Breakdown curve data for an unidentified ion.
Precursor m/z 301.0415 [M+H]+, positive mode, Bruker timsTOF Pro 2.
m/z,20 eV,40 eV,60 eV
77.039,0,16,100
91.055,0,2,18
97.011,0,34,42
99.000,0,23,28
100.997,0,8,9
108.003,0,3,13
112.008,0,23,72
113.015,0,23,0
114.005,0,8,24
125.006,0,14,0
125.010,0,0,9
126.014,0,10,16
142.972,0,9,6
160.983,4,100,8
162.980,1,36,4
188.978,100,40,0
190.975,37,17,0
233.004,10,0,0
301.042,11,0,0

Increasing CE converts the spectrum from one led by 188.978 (C7H6ClO2S+) to one led by 77.039 (C6H5+).
Which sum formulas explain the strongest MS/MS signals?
233.004 C9H10ClO3S+; 188.978 C7H6ClO2S+; 160.983 C6H6ClOS+; 113.015 C6H6Cl+; 91.055 C7H7+; 77.039 C6H5+
Composition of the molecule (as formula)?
C12H13ClN2O3S
Annotated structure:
CCOc1cc(C)c(Cl)cc1S(=O)(=O)n1ccnc1
Which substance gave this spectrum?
1-(5-chloro-2-ethoxy-4-methylbenzenesulfonyl)-1H-imidazole
